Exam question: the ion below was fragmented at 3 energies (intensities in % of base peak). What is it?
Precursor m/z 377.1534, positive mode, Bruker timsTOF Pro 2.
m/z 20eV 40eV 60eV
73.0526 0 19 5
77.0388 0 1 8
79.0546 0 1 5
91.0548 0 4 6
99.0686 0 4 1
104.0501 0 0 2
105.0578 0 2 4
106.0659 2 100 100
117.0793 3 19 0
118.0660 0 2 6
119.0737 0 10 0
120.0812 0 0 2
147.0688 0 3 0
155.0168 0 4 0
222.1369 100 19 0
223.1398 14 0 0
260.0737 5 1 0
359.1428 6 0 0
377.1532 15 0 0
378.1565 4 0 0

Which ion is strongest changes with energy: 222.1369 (C12H18N2O2+) at the low end, 106.0659 (C7H8N+) at the high end.
{"adduct": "[M+H]+", "fragments": "222.1369 C12H18N2O2+; 119.0737 C8H9N+; 117.0793 C5H11NO2+; 106.0659 C7H8N+; 73.0526 C3H7NO+", "formula": "C19H24N2O4S", "smiles": "Cc1ccc(S(=O)(=O)N(CCC(=O)NCCCO)c2ccccc2)cc1"}
